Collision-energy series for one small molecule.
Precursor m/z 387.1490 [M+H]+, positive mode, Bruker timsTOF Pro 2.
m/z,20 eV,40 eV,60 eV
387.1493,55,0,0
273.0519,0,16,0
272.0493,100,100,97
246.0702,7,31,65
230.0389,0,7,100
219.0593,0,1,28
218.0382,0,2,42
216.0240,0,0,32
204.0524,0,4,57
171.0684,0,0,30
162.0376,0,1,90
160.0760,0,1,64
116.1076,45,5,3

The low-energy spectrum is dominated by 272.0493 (C13H10N3O2S+), the high-energy spectrum by 230.0389 (C11H8N3OS+).
Q: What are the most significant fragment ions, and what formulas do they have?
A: 272.0493 C13H10N3O2S+; 246.0702 C12H12N3OS+; 230.0389 C11H8N3OS+; 218.0382 C10H8N3OS+; 216.0240 C10H6N3OS+; 116.1076 C6H14NO+
Q: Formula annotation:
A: C19H22N4O3S
Q: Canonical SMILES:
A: c1c(-c2csc(NC(=O)NCC3(CC)COC3)n2)ccc2c1CCC(=O)N2
